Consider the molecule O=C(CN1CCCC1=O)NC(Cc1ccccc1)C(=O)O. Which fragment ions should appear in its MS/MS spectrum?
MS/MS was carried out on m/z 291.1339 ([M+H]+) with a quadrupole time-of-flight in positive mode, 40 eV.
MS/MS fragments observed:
Big peaks [above 30% of base peak]: 98.0612 [C5H8NO+] | Mid-size peaks [5-30%]: 70.0668 [C4H8N+]; 126.0562 [C6H8NO2+]
Ion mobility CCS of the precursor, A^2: 166.1
